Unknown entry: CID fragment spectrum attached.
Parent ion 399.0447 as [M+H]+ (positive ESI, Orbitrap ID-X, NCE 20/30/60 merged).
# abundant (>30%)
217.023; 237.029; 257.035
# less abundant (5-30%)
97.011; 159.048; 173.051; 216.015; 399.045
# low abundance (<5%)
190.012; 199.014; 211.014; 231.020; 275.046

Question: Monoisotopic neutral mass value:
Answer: 398.0371
Question: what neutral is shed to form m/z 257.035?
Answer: C6H6O2S
Question: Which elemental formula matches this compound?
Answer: C17H13F3N2O2S2
Question: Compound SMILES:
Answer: O=C(Cc1cccs1)OC1CN(c2nc3c(C(F)(F)F)cccc3s2)C1
